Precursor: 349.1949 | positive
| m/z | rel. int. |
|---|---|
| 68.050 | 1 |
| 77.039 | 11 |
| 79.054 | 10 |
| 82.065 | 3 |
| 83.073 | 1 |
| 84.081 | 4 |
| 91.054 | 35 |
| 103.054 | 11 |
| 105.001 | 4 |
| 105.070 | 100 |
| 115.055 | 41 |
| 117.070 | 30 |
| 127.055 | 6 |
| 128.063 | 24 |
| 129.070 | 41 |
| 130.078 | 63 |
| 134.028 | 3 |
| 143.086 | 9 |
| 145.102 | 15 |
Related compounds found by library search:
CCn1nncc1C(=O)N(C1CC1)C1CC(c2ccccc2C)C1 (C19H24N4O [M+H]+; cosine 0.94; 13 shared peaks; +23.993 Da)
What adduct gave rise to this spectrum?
[M+H]+
Possible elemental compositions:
C19H28N2O2S (+1.4 ppm), C11H24N8O5 (+1.9 ppm), C16H27ClF2N4 (-4.6 ppm); 42 CHNOPSFCl formulas within 10 ppm
Which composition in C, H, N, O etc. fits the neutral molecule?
C19H28N2O2S
Do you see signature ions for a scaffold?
91.054 = benzyl/tropylium; 77.039 = phenyl
Annotated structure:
Cc1ccccc1C1CC(NC2CCN(S(=O)(=O)C3CC3)CC2)C1
Name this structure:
1-(cyclopropanesulfonyl)-N-[3-(2-methylphenyl)cyclobutyl]piperidin-4-amine
Which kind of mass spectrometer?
Bruker timsTOF Pro 2
CE:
60 eV
Collision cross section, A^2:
182.1
